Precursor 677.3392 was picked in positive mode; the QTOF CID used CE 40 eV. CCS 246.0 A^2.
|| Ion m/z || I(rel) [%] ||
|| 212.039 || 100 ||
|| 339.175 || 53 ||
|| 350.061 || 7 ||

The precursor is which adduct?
[2M+H]+
Neutral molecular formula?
C17H26N2O3S
Annotated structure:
Cc1cc(C)c(S(N)(=O)=O)cc1C(=O)N(CCC(C)C)C1CC1
